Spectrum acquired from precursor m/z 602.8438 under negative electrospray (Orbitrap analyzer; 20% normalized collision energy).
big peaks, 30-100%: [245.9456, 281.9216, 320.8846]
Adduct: [M+Cl]-
Neutral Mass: 567.8747
Formula: C16H16Cl4N2O4S4
Class: Benzenoids > Benzene and substituted derivatives > Benzenesulfonamides
Smiles: O=S(=O)(NCCSSCCNS(=O)(=O)c1cc(Cl)ccc1Cl)c1cc(Cl)ccc1Cl
Name: KC7f2
